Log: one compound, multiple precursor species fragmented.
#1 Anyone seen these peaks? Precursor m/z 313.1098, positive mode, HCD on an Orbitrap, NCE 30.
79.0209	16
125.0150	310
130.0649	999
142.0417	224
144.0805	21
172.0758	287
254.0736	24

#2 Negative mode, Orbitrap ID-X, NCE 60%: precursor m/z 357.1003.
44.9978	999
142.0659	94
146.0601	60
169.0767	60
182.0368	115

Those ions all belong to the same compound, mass 312.1025 from 313.1098 as [M+H]+, 312.1021 from 357.1003 as [M+HCOO]-.
Molecular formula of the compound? C18H17ClN2O. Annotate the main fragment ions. from the [M+HCOO]- precursor, 182.0368 C9H9ClNO-, 169.0767 C11H9N2-, 146.0601 C9H8NO-, 142.0659 C10H8N-. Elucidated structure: O=C(CCc1ccc2cc[nH]c2c1)NCc1cccc(Cl)c1. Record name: N-[(3-CHLOROPHENYL)METHYL]-3-(1H-INDOL-6-YL)PROPANAMIDE.
